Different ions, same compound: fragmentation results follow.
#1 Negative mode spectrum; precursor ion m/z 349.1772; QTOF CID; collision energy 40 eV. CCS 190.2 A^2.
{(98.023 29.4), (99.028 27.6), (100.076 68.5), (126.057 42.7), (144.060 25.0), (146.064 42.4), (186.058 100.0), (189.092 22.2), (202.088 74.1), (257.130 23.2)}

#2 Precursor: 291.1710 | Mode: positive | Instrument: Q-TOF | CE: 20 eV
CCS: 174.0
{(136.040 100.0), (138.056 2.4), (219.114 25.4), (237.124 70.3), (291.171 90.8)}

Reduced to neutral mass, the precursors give 290.1633 from 349.1772 as [M+CH3COO]-; 290.1637 from 291.1710 as [M+H]+.
1. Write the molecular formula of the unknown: C16H22N2O3
2. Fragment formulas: from the [M+H]+ precursor, 237.124 C12H17N2O3+; 219.114 C12H15N2O2+; 136.040 C7H6NO2+
3. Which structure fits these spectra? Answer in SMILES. COc1ccc(C(=O)N2CCC(OCC3CC3)CC2)cn1
